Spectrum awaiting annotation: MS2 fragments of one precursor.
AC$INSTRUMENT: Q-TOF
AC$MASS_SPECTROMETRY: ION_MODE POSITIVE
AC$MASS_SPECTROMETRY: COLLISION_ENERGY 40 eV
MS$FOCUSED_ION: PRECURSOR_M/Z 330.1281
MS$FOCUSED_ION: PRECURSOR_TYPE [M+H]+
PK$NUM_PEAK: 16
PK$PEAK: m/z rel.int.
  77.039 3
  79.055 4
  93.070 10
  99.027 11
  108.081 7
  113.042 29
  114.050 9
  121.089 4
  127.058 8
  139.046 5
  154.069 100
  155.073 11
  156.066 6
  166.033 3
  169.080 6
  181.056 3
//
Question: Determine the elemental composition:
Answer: C17H19N3O2S
Question: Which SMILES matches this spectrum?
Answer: c1cccc(C#N)c1OCC(=O)NCc1nc(C(C)(C)C)cs1
